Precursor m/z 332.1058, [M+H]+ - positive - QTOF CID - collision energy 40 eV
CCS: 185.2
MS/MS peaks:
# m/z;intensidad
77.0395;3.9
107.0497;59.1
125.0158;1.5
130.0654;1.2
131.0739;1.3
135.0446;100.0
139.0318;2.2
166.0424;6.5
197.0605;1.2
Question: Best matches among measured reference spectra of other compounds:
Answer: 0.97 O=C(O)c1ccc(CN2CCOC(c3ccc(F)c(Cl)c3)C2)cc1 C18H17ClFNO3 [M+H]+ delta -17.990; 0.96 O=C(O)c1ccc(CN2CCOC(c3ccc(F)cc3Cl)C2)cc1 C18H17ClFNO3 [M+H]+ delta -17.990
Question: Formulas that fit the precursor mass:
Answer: C18H18ClNO3 (+3.0 ppm), C13H19Cl2N5O (+5.6 ppm), C21H14FNO2 (-7.0 ppm); 68 CHNOPSFCl formulas within 10 ppm
Question: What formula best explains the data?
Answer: C18H18ClNO3
Question: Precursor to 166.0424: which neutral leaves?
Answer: C9H10O3
Question: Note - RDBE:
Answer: 10
Question: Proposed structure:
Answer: O=C(O)c1ccc(CN2CCOC(c3ccc(Cl)cc3)C2)cc1
